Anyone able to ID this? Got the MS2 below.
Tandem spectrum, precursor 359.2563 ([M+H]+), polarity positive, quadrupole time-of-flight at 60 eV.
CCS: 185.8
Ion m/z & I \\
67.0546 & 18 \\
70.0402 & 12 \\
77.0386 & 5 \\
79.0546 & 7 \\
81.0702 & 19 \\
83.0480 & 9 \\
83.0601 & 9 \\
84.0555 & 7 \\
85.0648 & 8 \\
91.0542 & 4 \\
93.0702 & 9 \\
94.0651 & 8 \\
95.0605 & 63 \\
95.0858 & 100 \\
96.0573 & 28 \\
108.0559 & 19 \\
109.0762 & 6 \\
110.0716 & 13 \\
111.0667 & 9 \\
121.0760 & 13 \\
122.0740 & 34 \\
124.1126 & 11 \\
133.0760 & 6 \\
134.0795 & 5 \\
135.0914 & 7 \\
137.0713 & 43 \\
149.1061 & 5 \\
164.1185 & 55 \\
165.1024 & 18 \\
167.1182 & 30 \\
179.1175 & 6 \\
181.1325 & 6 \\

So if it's [M+H]+, the molecule itself is 359.2563 - 1.0073 = 358.2490 Da.
Mass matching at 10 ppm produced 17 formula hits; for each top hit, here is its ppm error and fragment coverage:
C16H31FN6O2 -0.6 ppm, 99%
C17H35N4O2P -2.1 ppm, 99%
C19H30N6O +2.6 ppm, 99%
C18H34N2O5 +6.3 ppm, 80%
C16H34N6OS -6.9 ppm, 98%
Result: C19H30N6O (+2.6 ppm, RDBE 8). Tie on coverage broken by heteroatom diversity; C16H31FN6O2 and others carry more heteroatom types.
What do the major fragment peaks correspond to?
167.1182 C9H15N2O+, loss of C10H16N4
164.1185 C9H14N3+, loss of C10H17N3O
137.0713 C7H9N2O+, loss of C12H22N4
96.0573 C4H6N3+, loss of C15H25N3O
95.0858 C7H11+, loss of C12H20N6O
95.0605 C5H7N2+, loss of C14H24N4O
81.0702 C6H9+, loss of C13H22N6O
Give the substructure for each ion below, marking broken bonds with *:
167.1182 *C1CCCOC1c1ccnn1C
164.1185 *C(c1nnc[nH]1)C1CCCCC1
137.0713 *CCOC(*)c1ccnn1C
95.0858 *C(*)C1CCCCC1
The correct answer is [cyclohexyl(4H-1,2,4-triazol-3-yl)methyl]({[(2R,3S)-2-(1-methyl-1H-pyrazol-5-yl)oxan-3-yl]methyl})amine, C19H30N6O, SMILES Cn1nccc1C1OCCCC1CNC(c1nnc[nH]1)C1CCCCC1.
